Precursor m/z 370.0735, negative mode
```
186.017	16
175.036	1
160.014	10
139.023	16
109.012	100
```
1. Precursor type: [M-H]-
2. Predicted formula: C17H16F3NO3S
3. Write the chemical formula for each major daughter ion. 186.017 C8H3F3NO-; 139.023 C7H7OS-; 109.012 C6H5S-
4. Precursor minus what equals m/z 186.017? C9H12O2S
5. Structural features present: amide, methoxy, benzene ring, thiophene, trifluoromethyl
6. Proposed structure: COc1ccc(CNC(=O)c2cc3c(s2)CCOC3)c(C(F)(F)F)c1
7. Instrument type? Bruker timsTOF Pro 2
8. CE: 60 eV
9. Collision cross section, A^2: 190.1
